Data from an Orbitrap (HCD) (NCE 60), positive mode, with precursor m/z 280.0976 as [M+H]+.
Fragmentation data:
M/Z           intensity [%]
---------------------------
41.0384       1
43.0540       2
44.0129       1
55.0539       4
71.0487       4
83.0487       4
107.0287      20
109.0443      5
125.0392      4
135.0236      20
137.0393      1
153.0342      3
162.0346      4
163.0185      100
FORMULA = C14H14FNO4
SMILES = O=C(NC1(CO)CCOC1)c1cc(F)cc2ccoc12
